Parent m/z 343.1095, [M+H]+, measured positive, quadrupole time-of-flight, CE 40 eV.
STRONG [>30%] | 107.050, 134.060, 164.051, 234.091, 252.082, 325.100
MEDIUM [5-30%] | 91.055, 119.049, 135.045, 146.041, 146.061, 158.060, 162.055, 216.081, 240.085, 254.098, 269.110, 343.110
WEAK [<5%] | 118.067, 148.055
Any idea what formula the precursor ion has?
C18H16FN2O4+
Propose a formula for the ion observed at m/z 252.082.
C16H11FNO+
Which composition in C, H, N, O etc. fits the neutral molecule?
C18H15FN2O4
What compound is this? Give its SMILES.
O=C(O)c1cccc(CNC(=O)C2CC(=O)Nc3cc(F)ccc32)c1
